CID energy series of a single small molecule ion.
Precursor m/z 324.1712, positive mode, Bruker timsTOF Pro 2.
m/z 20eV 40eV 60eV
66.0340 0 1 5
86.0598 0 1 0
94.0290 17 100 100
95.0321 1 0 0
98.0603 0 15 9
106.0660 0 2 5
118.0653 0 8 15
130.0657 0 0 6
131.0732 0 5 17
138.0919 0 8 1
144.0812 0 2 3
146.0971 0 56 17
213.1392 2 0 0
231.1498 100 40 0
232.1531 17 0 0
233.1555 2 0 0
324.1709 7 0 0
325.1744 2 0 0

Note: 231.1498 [C14H19N2O+] is the top peak at low CE, replaced by 94.0290 [C5H4NO+] once the energy is high.
ADDUCT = [M+H]+
FRAGMENTS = 231.1498 C14H19N2O+, 146.0971 C10H12N+, 131.0732 C9H9N+, 118.0653 C8H8N+, 98.0603 C5H8NO+, 94.0290 C5H4NO+
FORMULA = C19H21N3O2
NAME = 1-{2-[1-(1H-pyrrole-3-carbonyl)-2,3-dihydro-1H-indol-3-yl]ethyl}pyrrolidin-2-one
SMILES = O=C1CCCN1CCC1CN(C(=O)c2cc[nH]c2)c2ccccc21
